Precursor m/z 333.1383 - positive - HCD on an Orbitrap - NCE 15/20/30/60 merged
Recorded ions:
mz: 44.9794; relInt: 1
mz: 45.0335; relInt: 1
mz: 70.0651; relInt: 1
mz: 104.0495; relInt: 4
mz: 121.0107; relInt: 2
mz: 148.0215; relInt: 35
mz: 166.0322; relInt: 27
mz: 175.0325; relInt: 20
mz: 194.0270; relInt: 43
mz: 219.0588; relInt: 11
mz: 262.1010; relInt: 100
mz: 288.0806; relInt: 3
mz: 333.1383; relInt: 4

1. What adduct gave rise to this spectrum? [M+H]+
2. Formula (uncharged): C16H20N4O2S
3. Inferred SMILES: CCNC(=O)N1CCN(C(=O)c2nsc3ccc(C)cc23)CC1
